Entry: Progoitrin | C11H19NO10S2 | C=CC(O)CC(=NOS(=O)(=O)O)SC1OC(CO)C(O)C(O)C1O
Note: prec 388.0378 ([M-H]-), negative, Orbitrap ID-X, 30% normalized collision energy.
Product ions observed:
dominant (over 30%): m/z 96.959 [HO4S-] 74.990 [C2H3OS-]
intermediate (5 to 30%): m/z 388.037 [C11H18NO10S2-] 195.032 [C6H11O5S-] 135.970 [C2H2NO4S-] 95.952 [O4S-]
